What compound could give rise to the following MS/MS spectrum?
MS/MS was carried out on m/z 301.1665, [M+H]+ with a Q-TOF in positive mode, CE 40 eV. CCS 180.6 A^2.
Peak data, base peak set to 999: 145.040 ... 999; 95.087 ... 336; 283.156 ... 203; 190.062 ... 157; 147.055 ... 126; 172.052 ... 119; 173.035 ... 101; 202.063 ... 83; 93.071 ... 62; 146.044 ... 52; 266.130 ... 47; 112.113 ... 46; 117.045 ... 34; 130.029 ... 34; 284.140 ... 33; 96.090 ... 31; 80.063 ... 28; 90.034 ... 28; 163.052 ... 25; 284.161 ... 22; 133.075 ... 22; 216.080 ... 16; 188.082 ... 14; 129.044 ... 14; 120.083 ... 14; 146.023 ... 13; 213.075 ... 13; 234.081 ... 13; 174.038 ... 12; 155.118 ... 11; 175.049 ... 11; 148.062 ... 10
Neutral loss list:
H2O (water) to 283.156
Which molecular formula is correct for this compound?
C16H20N4O2
Proposed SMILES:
NCC(NC(=O)c1nc2ccccc2c(=O)[nH]1)C1CCCC1
